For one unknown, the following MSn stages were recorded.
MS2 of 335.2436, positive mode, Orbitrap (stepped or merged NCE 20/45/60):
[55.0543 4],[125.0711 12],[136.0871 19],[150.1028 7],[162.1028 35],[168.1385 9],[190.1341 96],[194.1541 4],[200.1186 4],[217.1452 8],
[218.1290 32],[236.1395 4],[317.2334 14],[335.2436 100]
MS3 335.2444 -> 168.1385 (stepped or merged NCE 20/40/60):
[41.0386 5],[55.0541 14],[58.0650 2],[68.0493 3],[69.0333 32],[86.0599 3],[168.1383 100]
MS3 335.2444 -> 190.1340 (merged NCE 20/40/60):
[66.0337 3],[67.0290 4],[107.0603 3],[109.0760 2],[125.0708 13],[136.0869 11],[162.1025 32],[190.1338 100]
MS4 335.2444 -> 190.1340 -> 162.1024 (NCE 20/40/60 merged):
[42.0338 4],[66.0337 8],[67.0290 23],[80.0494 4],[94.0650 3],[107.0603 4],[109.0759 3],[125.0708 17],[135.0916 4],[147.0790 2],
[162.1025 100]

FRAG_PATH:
C18H31N4O2+ -(C8H13N3O)-> C10H18NO+
C18H31N4O2+ -(C7H15NO2)-> C11H16N3+ -(C2H4)-> C9H12N3+
{"adduct": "[M+H]+", "formula": "C18H30N4O2", "smiles": "CCC(C)C(CO)NC(=O)C1CCCN(c2nc(C)cc(C)n2)C1"}
